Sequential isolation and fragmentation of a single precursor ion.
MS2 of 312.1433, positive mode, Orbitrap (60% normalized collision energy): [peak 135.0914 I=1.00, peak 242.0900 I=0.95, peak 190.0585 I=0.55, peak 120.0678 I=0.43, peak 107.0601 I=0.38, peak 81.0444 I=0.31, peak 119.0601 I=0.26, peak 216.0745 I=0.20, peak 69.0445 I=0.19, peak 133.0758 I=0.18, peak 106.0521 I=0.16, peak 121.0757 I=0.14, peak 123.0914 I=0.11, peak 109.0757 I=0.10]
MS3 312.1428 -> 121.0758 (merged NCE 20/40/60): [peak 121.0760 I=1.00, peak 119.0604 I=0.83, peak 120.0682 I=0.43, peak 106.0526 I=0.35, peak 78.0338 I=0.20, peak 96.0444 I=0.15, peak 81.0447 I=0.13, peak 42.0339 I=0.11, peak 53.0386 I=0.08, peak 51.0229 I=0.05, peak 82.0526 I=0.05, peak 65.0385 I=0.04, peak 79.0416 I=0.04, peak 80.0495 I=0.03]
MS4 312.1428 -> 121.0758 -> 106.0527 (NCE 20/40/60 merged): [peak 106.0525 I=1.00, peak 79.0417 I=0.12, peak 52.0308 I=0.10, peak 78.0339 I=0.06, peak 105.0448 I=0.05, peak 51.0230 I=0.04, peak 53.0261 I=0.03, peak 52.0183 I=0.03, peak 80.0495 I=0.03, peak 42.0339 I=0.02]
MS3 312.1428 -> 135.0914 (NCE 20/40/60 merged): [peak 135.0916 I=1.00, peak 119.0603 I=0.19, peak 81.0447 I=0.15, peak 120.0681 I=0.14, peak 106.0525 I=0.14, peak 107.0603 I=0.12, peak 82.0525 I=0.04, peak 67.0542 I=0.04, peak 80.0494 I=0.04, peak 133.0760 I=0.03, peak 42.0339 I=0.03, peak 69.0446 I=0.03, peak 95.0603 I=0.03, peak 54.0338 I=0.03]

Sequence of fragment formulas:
C14H17F3N5+ -(C7H8F3N3)-> C7H9N2+ -(CH3)-> C6H6N2+
C14H17F3N5+ -(C6H6F3N3)-> C8H11N2+
In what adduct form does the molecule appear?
[M+H]+
What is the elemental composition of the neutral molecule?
C14H16F3N5
Which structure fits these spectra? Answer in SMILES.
Cc1cc(C(F)(F)F)nc(N2CCC(c3ncc[nH]3)CC2)n1
